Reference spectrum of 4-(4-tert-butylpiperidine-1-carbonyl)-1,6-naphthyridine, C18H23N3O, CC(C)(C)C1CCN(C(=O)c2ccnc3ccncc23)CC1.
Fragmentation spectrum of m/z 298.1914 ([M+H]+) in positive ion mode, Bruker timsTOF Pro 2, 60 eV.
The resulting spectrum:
(131.061,100); (130.053,60); (159.056,58); (104.050,33); (103.042,24); (78.035,12); (77.039,4); (157.077,4); (129.046,3); (144.069,3)
Ion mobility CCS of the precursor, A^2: 179.8
